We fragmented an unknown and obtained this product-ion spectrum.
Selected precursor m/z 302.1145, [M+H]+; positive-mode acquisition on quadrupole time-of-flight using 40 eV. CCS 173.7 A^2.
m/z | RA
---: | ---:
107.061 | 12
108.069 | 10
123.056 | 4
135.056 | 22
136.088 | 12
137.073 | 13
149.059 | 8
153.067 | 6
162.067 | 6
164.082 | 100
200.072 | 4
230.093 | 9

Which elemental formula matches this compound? C15H15N3O4. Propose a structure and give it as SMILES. CNc1ccc(C(=O)N2CCc3occc3C2C(=O)O)cn1.
